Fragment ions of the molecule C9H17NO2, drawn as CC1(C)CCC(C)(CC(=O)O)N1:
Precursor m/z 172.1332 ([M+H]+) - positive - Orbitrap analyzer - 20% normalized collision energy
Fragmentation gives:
95.085 0.13; 109.101 0.06; 112.112 0.36; 137.096 0.04; 155.107 0.02; 172.133 1.00
